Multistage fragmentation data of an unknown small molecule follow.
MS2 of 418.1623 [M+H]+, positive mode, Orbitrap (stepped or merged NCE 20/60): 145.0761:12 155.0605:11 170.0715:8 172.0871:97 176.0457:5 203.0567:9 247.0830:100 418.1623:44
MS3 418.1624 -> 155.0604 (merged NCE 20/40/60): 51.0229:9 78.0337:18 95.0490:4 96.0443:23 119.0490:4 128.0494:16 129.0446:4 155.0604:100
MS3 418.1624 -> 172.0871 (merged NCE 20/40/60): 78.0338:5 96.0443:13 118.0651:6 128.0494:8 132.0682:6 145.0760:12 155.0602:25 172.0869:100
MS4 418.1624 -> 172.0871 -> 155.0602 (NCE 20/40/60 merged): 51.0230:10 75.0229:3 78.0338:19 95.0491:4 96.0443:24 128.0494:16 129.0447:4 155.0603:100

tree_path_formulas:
C21H20N7O3+ -(C11H13N5O3)-> C10H7N2+
C21H20N7O3+ -(C11H10N4O3)-> C10H10N3+ -(H3N)-> C10H7N2+
Q: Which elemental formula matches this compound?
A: C21H19N7O3
Q: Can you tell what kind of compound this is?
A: Bipyridines and oligopyridines
Q: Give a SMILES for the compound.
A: C1COCCN1c1nc2ncc(NC(=O)c3cccc(-c4ccc(N)nc4)n3)cc2o1
